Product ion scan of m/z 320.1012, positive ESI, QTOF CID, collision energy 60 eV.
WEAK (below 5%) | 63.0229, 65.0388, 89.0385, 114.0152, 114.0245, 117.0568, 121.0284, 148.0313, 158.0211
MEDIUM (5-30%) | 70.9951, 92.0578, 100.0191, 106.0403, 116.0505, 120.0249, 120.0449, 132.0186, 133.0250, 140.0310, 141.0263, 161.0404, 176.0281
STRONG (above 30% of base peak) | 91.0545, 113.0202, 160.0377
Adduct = [M+H]+
Neutral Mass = 319.0932
Fragments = 160.0377 C7H5F3N+; 113.0202 C6H3F2+; 91.0545 C7H7+
Formula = C16H12F3N3O
Rdbe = 11
Groups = aniline nitrogen, benzene ring, aryl fluoride
Smiles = Fc1cc(F)c(NCc2nnc(Cc3ccccc3)o2)cc1F
